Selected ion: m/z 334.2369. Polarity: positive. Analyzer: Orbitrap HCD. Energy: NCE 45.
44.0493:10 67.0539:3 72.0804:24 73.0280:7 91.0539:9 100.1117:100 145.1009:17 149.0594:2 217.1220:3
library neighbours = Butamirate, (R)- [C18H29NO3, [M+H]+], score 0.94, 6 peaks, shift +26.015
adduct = [M+H]+
candidate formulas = C14H32N5O2P (+0.8 ppm), C18H33F2NS (-1.7 ppm), C20H31NO3 (-2.3 ppm), C13H31N7OS (-4.4 ppm); 6 CHNOPSFCl formulas within 5 ppm
formula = C20H31NO3
class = Benzenoids / Benzene and substituted derivatives
smiles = C1(C(=O)OCCOCCN(CC)CC)(c2ccccc2)CCCC1
name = carbetapentane
